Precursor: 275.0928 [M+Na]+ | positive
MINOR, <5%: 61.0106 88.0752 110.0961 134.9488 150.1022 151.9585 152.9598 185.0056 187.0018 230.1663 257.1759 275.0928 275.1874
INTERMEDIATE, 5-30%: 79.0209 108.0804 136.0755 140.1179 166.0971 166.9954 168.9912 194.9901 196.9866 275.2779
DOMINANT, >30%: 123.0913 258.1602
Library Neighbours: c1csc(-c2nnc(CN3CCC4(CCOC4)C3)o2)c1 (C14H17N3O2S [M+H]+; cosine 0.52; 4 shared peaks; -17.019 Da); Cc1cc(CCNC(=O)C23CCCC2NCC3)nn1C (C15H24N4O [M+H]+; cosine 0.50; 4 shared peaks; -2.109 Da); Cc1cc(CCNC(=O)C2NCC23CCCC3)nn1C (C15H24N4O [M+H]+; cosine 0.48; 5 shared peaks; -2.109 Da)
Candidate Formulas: C10H20O5S (+1.7 ppm), C13H17ClN2O (+2.5 ppm), C12H22Cl2O (-4.7 ppm); 9 CHNOPSFCl formulas within 5 ppm
Formula: C13H17ClN2O
Instrument: Orbitrap ID-X
Collision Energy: NCE 30
